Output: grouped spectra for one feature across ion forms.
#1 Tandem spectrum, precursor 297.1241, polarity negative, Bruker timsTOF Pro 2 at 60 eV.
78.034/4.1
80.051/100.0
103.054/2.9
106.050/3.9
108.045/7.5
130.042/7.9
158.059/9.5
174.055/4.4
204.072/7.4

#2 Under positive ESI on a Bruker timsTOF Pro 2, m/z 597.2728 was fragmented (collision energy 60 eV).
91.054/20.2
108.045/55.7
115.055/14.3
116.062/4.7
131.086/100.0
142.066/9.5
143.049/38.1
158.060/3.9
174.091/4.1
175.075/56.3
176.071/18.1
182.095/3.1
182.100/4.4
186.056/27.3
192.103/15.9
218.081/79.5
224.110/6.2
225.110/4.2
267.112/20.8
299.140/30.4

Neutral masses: 298.1314 from 297.1241 as [M-H]-; 298.1328 from 597.2728 as [2M+H]+.
From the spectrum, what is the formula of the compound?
C17H18N2O3
Note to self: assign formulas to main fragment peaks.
from the [2M+H]+ precursor, 218.081 C12H12NO3+; 175.075 C11H11O2+; 143.049 C10H7O+; 131.086 C10H11+; 108.045 C6H6NO+
Inferred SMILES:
c12c(cccc1C(=O)OC)CN(C(=O)c1c[nH]cc1C)CC2
